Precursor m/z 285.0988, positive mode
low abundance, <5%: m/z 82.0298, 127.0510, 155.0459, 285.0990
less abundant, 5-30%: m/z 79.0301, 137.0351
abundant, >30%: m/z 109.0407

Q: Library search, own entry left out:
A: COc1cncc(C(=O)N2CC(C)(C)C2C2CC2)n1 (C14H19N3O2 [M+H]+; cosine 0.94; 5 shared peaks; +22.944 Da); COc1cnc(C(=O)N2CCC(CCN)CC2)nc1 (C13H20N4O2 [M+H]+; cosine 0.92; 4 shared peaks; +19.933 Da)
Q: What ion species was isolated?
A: [M+H]+
Q: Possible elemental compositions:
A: C14H12N4O3 (+2.1 ppm), C12H14F2N4S (+2.8 ppm), C8H14F2N4O5 (-6.0 ppm); 32 CHNOPSFCl formulas within 10 ppm
Q: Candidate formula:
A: C14H12N4O3
Q: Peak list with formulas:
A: 109.0407 C5H5N2O+, 79.0301 C4H3N2+
Q: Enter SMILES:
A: COc1cncc(-c2nc(-c3ccccc3OC)no2)n1
Q: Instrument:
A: Bruker timsTOF Pro 2
Q: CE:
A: stepped 20/40/60 eV
Q: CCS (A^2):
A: 158.4
